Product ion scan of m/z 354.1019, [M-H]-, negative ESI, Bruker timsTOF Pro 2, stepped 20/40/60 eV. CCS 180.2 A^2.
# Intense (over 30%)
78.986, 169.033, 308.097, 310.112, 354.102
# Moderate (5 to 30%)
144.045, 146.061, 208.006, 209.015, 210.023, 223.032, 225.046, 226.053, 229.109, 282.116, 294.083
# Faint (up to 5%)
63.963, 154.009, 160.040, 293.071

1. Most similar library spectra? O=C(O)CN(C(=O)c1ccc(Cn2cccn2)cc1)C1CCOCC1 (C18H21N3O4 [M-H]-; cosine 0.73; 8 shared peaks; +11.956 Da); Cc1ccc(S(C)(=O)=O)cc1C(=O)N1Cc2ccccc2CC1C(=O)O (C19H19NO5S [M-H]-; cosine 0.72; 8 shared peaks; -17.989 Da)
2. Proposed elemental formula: C16H21NO6S
3. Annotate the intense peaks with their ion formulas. 310.112 C15H20NO4S-, 308.097 C15H18NO4S-, 282.116 C14H20NO3S-, 223.032 C10H9NO3S-, 210.023 C9H8NO3S-, 169.033 C8H9O2S-, 146.061 C9H8NO-, 78.986 CH3O2S-
4. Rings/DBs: 7
5. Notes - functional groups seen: carboxylic acid, amide, sulfone, benzene ring
6. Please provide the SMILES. Cc1ccc(S(C)(=O)=O)cc1C(=O)N(CC(=O)O)C1CCOCC1
